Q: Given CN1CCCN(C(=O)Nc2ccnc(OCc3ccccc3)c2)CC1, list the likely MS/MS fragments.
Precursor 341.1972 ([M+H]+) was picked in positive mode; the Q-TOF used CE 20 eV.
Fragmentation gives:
[91.054,11]; [115.124,100]
[141.104,2]; [227.082,9]
Collision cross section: 262.5
